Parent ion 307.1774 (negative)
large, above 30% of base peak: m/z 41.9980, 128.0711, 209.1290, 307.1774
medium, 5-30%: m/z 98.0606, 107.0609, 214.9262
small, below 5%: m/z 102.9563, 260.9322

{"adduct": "[M-H]-", "neutral_mass": "308.1848", "candidate_formulas": "C15H24N4O3 (-0.5 ppm), C15H32O2S2 (+1.0 ppm), C9H25N8O2P (+2.8 ppm), C14H28O7 (+3.8 ppm), C12H25FN4O4 (-4.2 ppm); 7 CHNOPSFCl formulas within 5 ppm", "formula": "C15H24N4O3", "precursor_ion": "C15H23N4O3-", "fragments": "209.1290 C11H17N2O2-; 98.0606 C5H8NO-; 41.9980 CNO-", "diagnostic_ions": "41.9980 = cyanate", "groups": "urea, piperidine", "smiles": "CCNC(=O)N1CCCCC1c1nnc(C2CCOCC2)o1", "instrument": "Orbitrap ID-X", "collision_energy": "30% (normalized)"}
